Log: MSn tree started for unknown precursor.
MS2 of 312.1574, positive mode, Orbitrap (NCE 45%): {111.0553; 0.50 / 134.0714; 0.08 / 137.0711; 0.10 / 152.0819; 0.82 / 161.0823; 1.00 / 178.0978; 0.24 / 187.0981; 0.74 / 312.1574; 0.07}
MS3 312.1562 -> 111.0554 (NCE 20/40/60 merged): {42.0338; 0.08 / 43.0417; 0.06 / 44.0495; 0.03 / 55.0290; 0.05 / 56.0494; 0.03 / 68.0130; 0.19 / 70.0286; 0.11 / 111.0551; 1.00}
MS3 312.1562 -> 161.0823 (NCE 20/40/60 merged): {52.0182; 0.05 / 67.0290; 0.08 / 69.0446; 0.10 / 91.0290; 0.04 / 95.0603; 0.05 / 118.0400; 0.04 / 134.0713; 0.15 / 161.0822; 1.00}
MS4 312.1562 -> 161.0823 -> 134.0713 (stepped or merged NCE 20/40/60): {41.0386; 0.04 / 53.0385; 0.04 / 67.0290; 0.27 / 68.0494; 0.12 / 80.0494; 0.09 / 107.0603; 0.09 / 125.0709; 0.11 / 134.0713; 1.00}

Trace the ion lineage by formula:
C15H18N7O+ -(C10H11N5)-> C5H7N2O+
C15H18N7O+ -(C7H9N3O)-> C8H9N4+ -(CHN)-> C7H8N3+
Adduct: [M+H]+
Formula: C15H17N7O
Smiles: COc1cc(N2CCN(c3ccn4nccc4n3)CC2)ncn1
Name: 4-methoxy-6-(4-{pyrazolo[1,5-a]pyrimidin-5-yl}piperazin-1-yl)pyrimidine
